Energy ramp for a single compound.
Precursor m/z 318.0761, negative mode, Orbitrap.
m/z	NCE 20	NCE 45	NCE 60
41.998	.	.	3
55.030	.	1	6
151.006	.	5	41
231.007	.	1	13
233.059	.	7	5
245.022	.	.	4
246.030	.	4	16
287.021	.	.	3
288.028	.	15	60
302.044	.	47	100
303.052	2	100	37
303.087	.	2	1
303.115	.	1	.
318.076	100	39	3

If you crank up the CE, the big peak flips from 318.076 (C14H13ClN5O2-) to 302.044 (C13H9ClN5O2-).
{"adduct": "[M-H]-", "formula": "C14H14ClN5O2", "smiles": "Cn1c(=O)c2c(nc(Nc3cccc(Cl)c3)n2C)n(C)c1=O"}
